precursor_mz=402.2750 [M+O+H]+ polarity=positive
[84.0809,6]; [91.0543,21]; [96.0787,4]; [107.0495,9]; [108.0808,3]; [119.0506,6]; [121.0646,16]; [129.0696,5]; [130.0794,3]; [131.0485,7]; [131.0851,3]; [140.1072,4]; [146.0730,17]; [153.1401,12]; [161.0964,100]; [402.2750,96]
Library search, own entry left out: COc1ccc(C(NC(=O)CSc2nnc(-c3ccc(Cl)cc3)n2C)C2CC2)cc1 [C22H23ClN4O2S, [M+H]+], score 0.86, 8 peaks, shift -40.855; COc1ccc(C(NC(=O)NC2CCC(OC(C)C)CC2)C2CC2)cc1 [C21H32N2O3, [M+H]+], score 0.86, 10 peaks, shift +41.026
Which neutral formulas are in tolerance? C23H35N3O2 (-0.3 ppm), C15H37ClFN7O (-1.1 ppm), C20H36FN3O3 (-3.3 ppm), C15H36FN5O5 (+7.2 ppm), C18H33F2N7 (-9.7 ppm); 21 CHNOPSFCl formulas within 10 ppm
Best-fit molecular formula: C23H35N3O2
Formula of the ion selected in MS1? C23H36N3O3+
Structural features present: amide, methoxy, tertiary amine, benzene ring
Putative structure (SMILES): COc1ccc(C(NC(=O)CN2CCN(C3CCC3)CC(C)C2)C2CC2)cc1
Which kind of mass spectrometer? Bruker timsTOF Pro 2
Energy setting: 20/40/60 eV combined
Collision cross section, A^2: 204.7
